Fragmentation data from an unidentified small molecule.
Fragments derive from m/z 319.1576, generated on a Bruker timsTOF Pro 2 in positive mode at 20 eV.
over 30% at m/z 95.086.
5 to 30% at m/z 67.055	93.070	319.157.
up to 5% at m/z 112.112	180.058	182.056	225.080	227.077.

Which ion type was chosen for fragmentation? [M+H]+. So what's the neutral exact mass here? 318.1499. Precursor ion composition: C18H24ClN2O+. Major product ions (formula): 225.080 C11H14ClN2O+, 180.058 C10H11ClN+, 95.086 C7H11+, 93.070 C7H9+, 67.055 C5H7+. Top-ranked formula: C18H23ClN2O. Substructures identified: amide; secondary amine; benzene ring; aryl chloride. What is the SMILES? O=C(CNC1(c2cccc(Cl)c2)CC1)NC(C1CC1)C1CC1.
